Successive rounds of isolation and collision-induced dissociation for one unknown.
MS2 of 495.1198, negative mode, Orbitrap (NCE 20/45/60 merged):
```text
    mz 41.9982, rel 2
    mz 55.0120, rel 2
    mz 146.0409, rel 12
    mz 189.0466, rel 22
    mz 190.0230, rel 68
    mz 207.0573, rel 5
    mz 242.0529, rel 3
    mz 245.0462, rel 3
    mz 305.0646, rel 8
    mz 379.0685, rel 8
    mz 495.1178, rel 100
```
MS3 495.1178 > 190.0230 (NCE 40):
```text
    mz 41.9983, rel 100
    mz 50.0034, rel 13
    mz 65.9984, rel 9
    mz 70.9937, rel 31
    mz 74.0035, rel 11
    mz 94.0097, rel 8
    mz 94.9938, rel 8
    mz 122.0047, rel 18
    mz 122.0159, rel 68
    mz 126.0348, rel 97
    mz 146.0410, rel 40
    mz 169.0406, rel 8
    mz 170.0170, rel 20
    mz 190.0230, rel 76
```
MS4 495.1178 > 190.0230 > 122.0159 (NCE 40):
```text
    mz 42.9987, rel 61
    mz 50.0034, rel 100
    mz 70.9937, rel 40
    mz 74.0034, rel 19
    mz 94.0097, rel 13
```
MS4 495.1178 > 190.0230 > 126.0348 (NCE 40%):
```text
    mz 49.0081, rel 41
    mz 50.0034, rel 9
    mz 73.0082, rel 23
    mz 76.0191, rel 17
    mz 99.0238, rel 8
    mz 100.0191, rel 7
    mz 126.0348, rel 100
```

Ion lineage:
C24H15F4N6O2- -(C18H12FN3O)-> C6H3F3N3O-
Precursor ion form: [M-H]-
So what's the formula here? C24H16F4N6O2
Structural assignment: Cc1c(NC(=O)c2cc(C(N)=O)nc3cc(F)ccc23)c(C(F)(F)F)nn1Cc1ccc(C#N)cc1
